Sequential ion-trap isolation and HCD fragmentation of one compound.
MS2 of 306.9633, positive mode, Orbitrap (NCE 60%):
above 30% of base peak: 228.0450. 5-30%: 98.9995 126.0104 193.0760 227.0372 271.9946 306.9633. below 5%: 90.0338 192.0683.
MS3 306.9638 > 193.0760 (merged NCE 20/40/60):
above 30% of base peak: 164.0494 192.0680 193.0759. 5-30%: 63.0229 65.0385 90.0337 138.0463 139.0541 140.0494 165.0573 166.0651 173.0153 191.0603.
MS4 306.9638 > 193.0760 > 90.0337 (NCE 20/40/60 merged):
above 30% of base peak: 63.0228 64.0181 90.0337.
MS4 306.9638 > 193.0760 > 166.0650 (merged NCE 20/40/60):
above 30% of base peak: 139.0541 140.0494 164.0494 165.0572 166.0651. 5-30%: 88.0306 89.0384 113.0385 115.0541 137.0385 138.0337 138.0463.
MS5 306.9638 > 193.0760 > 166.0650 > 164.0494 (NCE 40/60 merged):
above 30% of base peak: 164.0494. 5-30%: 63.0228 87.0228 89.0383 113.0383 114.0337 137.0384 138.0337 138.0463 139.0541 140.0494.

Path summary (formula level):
C13H9BrClN2+ -(BrCl)-> C13H9N2+ -(CHN)-> C12H8N+ -(H2)-> C12H6N+
adduct	[M+H]+
formula	C13H8BrClN2
smiles	Clc1ccc2nc(-c3cccc(Br)c3)[nH]c2c1
